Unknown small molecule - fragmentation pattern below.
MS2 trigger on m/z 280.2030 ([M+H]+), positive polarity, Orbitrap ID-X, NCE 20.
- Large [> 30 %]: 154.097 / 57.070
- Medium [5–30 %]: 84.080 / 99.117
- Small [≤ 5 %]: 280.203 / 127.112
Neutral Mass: 279.1947
Precursor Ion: C15H26N3O2+
Fragments: 154.097 C7H12N3O+; 99.117 C7H15+; 84.080 C5H10N+; 57.070 C4H9+
Diagnostic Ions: 84.080 = tetrahydropyridinium (piperidine type), 57.070 = butyl cation
Formula: C15H25N3O2
Rdbe: 5
Groups: amide, piperidine
Smiles: CCCC(C(=O)N1CCCCC1c1ncon1)C(C)C
